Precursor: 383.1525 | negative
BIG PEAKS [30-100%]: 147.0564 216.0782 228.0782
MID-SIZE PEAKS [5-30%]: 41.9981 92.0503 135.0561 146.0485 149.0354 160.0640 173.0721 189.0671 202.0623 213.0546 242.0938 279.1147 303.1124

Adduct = [M-H]-
Formula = C20H21FN4O3
Precursor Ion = C20H20FN4O3-
Diagnostic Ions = 41.9981 = cyanate
Groups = amide, methoxy, aniline nitrogen, benzene ring, piperazine, imidazole, aryl fluoride
Smiles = C1CN(c2ccc(F)cc2OC)CCN1C(=O)c1ccc2[nH]c(=O)n(C)c2c1
Instrument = Orbitrap ID-X
Collision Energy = NCE 60%
